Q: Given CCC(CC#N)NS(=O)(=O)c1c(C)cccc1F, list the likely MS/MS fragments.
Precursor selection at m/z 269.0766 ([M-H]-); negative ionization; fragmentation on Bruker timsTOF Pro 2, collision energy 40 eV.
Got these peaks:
DOMINANT, above 30% of base peak: 109.046 [C7H6F-]; 144.081; 208.044 [C10H10NO2S-]
INTERMEDIATE, 5-30%: 63.962 [O2S-]; 77.966 [NO2S-]; 89.040 [C7H5-]; 91.993; 120.045; 124.056; 129.059; 142.066; 168.013 [C7H6NO2S-]; 173.007 [C7H6FO2S-]; 188.018; 193.020; 228.050 [C10H11FNO2S-]
CCS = 157.0
